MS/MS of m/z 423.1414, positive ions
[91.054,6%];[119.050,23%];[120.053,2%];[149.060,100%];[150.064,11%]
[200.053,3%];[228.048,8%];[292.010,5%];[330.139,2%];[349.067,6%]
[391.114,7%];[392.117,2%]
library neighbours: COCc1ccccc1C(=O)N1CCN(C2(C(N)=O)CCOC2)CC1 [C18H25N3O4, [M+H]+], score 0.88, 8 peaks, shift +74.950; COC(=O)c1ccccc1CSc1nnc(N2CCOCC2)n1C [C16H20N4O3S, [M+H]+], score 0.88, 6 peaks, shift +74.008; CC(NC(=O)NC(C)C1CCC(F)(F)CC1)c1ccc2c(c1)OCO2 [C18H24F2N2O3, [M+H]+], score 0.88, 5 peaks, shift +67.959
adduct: [M+H]+
neutral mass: 422.1334
candidate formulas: C20H26N2O4S2 (+1.7 ppm), C15H28ClFO10 (-3.3 ppm), C12H29Cl2N6O4P (-5.6 ppm), C16H28FN4O2PS2 (-8.1 ppm); 215 CHNOPSFCl formulas within 10 ppm
formula: C20H26N2O4S2
fragments: 391.114 C19H23N2O3S2+; 228.048 C13H10NOS+; 149.060 C9H9O2+; 119.050 C8H7O+; 91.054 C7H7+
smiles: COC(=O)c1cccc(CSc2ccc(S(=O)(=O)N(C(C)C)C(C)C)cn2)c1
instrument: Bruker timsTOF Pro 2
collision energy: 40 eV
ccs: 197.1
